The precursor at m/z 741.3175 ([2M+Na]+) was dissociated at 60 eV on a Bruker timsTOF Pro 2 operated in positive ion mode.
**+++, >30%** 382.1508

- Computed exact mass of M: 359.1634
- Elemental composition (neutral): C22H21N3O2
